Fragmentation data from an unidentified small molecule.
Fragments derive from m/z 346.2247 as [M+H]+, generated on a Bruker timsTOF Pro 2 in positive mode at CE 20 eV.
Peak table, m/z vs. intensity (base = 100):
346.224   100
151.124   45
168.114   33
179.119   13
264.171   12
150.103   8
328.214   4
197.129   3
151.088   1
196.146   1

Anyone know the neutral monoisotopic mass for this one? 345.2165. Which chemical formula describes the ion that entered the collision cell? C18H28N5O2+. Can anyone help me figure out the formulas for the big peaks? 264.171 C14H22N3O2+, 179.119 C10H15N2O+, 168.114 C8H14N3O+, 151.124 C9H15N2+, 150.103 C8H12N3+. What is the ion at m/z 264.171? C14H22N3O2+. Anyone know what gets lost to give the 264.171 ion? C4H6N2. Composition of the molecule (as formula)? C18H27N5O2. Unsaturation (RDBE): 8. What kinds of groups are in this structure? amide, pyrazole. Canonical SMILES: c1(CC(=O)NC2CCOC2c2cnn(C)c2)c(CC)nn(C)c1CC.
